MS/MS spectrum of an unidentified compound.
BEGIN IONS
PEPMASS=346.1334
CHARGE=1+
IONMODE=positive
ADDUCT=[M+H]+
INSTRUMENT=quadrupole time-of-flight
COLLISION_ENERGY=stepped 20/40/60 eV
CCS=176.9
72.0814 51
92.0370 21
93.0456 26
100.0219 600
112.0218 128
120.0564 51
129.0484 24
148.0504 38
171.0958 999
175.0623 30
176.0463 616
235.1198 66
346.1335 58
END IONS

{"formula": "C16H19N5O2S", "smiles": "CC(C)N(CCc1nccs1)C(=O)c1cnc2c(cnn2C)c1O", "name": "4-hydroxy-1-methyl-N-(propan-2-yl)-N-[2-(1,3-thiazol-2-yl)ethyl]-1H-pyrazolo[3,4-b]pyridine-5-carboxamide"}
